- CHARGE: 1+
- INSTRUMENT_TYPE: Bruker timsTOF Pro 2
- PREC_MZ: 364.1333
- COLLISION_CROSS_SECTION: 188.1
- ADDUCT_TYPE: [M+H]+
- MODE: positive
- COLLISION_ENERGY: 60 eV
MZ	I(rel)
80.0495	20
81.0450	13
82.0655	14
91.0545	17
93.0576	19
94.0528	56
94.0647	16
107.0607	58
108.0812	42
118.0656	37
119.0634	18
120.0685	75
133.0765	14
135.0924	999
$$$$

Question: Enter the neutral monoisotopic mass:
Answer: 363.1253
Question: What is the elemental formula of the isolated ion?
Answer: C17H22N3O4S+
Question: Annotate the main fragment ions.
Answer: 135.0924 C8H11N2+; 120.0685 C7H8N2+; 118.0656 C8H8N+; 107.0607 C6H7N2+; 94.0528 C5H6N2+
Question: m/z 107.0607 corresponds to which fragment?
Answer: C6H7N2+
Question: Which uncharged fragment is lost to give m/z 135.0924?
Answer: C9H11NO4S
Question: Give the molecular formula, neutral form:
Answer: C17H21N3O4S
Question: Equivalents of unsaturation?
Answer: 9
Question: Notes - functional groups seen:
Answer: sulfonamide, benzene ring, imidazole
Question: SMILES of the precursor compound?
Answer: CN(Cc1cn2c(n1)CCCC2)S(=O)(=O)c1ccc2c(c1)OCCO2
